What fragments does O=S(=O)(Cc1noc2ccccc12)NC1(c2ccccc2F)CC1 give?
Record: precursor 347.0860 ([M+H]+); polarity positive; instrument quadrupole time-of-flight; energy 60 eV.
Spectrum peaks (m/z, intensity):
- 77.0392 4
- 83.0296 6
- 89.0392 5
- 109.0454 74
- 115.0545 100
- 133.0453 71
- 135.0607 18
- 150.0719 13
